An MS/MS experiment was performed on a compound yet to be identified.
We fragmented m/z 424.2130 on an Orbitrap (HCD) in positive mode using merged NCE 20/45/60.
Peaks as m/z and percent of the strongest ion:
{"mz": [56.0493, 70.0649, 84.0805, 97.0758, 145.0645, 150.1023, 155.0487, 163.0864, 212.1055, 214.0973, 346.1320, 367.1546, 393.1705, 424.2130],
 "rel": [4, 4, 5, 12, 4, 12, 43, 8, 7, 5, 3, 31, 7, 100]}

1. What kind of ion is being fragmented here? [M+H]+
2. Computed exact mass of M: 423.2059
3. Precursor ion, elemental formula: C26H26N5O+
4. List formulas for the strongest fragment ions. 367.1546 C23H19N4O+, 212.1055 C12H12N4+, 155.0487 C11H7O+, 150.1023 C8H12N3+, 97.0758 C5H9N2+
5. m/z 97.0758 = C5H9N2+
6. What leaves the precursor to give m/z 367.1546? C3H7N
7. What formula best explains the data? C26H25N5O
8. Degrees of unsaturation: 17
9. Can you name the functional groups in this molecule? amide; tertiary amine; aniline nitrogen; benzene ring; piperazine
10. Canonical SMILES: c1(C(=O)Nc2ccc(-c3ccc(N4CCN(C)CC4)nn3)cc2)cccc2ccccc12
